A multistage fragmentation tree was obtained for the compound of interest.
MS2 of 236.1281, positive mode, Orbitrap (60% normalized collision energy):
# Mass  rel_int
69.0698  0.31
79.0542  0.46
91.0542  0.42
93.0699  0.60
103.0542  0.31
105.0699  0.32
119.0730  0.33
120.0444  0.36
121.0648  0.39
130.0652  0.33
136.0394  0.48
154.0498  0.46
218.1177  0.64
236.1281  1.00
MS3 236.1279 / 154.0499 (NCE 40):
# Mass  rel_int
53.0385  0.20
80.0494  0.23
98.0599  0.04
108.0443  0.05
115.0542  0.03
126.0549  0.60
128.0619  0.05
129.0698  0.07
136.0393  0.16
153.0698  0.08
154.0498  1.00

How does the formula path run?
C13H18NO3+, minus C6H10 gives C7H8NO3+
Question: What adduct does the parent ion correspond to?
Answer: [M+H]+
Question: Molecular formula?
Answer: C13H17NO3
Question: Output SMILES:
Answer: CC(C)C1CCc2[nH]c(=O)c(C(=O)O)cc2C1
